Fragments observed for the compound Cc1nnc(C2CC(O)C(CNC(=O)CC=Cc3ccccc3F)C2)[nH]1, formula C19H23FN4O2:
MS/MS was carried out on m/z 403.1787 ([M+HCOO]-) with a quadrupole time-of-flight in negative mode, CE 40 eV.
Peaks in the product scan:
strong (>30%): 115.0555 [C9H7-] 135.0618 [C9H8F-] 178.0987 [C9H12N3O-] 221.1047 [C10H13N4O2-]
medium (5-30%): 176.0830 [C9H10N3O-] 177.1149 [C9H13N4-] 203.0943 [C10H11N4O-] 357.1729 [C19H22FN4O2-]
